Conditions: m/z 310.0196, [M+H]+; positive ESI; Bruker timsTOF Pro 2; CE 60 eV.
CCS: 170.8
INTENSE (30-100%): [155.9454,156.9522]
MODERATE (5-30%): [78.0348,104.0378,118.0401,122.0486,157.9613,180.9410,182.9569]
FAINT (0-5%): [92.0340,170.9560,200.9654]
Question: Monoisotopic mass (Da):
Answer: 309.0113
Question: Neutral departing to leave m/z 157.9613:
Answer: C7H8N2O2
Question: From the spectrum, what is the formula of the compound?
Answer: C12H12BrN3O2
Question: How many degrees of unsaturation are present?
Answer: 8
Question: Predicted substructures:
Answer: pyridine; aryl bromide
Question: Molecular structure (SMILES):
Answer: Brc1cncc(-c2nc(C3CCOCC3)no2)c1
